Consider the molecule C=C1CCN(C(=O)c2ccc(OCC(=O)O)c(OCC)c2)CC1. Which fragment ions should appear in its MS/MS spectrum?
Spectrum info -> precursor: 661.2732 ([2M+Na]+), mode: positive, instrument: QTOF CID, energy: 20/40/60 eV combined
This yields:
# + [≤ 5 %]
84.0813; 166.1332
# ++ [5–30 %]
192.1131
# +++ [> 30 %]
342.1315
